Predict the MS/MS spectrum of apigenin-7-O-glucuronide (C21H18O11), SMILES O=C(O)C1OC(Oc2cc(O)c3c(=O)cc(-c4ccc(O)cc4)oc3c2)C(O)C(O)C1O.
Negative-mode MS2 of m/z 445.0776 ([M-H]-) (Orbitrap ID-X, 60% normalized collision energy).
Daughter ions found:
59.0134[12] C2H3O2-
63.0236[5] C5H3-
71.0134[9] C3H3O2-
85.0291[10] C4H5O2-
117.0343[9] C8H5O-
151.0033[5] C7H3O4-
225.0552[5] C14H9O3-
269.0447[100] C15H9O5-
